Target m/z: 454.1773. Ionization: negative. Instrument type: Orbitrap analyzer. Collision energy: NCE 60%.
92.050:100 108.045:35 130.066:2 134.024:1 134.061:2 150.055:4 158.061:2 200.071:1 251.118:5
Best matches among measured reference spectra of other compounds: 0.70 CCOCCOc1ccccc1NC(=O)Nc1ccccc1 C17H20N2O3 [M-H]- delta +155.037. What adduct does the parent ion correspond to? [M-H]-. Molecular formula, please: C27H25N3O4. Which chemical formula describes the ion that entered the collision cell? C27H24N3O4-. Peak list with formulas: 251.118 C16H15N2O-, 150.055 C8H8NO2-, 108.045 C6H6NO-, 92.050 C6H6N-. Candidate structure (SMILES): C1C(C(=O)N2c3ccccc3CCC2C(=O)Nc2ccccc2)Oc2ccccc2N1C(C)=O.
